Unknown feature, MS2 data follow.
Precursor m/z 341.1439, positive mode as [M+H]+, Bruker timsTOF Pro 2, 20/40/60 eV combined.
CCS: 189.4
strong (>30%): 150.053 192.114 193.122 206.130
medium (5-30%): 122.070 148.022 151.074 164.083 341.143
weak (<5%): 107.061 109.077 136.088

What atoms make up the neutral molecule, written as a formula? C18H20N4OS. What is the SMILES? CCCn1nc2c(cc1=O)CN(Cc1nc3ccccc3s1)CC2.
